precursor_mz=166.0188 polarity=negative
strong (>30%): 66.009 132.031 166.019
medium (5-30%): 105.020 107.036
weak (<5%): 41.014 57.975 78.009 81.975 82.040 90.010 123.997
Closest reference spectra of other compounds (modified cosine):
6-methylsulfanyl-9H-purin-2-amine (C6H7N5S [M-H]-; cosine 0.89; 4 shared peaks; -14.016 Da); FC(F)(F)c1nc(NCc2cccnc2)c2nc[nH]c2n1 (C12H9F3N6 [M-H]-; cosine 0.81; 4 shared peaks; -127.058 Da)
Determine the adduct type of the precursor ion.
[M-H]-
Monoisotopic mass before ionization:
167.0266
Give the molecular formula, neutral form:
C5H5N5S
Structural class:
Imidazopyrimidines / Purines and purine derivatives
Pathway, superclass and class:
Alkaloids; Pseudoalkaloids; Purine alkaloids
What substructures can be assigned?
thiol; imidazole; pyrimidine
Which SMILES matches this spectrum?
n1c(N)nc2nc[nH]c2c1S
Identify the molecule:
6-Thioguanine
Instrument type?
Orbitrap ID-X, MSn scans merged into one pseudo-MS2
Collision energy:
merged NCE 20/30/40/60
